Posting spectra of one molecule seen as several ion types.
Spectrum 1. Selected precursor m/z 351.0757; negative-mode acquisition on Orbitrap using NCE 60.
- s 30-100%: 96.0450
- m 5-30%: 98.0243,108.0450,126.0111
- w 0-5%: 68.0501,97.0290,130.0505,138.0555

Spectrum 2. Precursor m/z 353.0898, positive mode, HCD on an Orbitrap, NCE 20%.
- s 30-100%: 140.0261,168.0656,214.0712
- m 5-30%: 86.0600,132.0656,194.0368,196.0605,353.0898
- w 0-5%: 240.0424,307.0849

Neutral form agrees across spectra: 352.0830 from 351.0757 as [M-H]-, 352.0825 from 353.0898 as [M+H]+.
Q: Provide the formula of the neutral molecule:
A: C16H17ClN2O5
Q: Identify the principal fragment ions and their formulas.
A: from the [M+H]+ precursor, 214.0712 C9H12NO5+; 196.0605 C9H10NO4+; 194.0368 C10H9ClNO+; 168.0656 C8H10NO3+; 140.0261 C7H7ClN+
Q: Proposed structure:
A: O=C(NC1(C(=O)O)CCOC1)C1CC(=O)N(c2ccccc2Cl)C1
